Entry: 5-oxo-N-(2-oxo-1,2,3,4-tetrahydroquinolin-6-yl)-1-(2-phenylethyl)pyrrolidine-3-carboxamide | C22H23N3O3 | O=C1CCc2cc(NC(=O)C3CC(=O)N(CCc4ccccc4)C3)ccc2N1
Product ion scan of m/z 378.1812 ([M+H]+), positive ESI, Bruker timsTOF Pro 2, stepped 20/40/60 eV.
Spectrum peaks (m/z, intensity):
- high: 105.071 [C8H9+]	134.097 [C9H12N+]	378.182 [C22H24N3O3+]
- mid: 77.039 [C6H5+]	79.054 [C6H7+]	103.055 [C8H7+]	163.088 [C9H11N2O+]
- low: 117.071 [C9H9+]	216.102 [C13H14NO2+]	245.092 [C13H13N2O3+]
CCS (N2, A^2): 198.3
